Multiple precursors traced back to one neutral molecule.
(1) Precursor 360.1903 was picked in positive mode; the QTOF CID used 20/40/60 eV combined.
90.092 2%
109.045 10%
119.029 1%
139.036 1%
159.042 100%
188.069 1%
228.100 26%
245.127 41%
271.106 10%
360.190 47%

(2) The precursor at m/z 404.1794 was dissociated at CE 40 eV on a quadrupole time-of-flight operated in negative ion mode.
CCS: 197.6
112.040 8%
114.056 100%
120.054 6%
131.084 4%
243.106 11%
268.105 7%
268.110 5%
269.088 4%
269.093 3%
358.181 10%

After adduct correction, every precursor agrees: 359.1830 from 360.1903 as [M+H]+; 359.1812 from 404.1794 as [M+HCOO]-.
1. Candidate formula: C17H24F3N3O2
2. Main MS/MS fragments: from the [M+HCOO]- precursor, 268.105 C13H13F3N3-, 131.084 C5H11N2O2-, 114.056 C5H8NO2-, 112.040 C5H6NO2-
3. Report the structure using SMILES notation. CCC(CO)NC(=O)NC1CCN(Cc2ccc(C(F)(F)F)cc2)C1
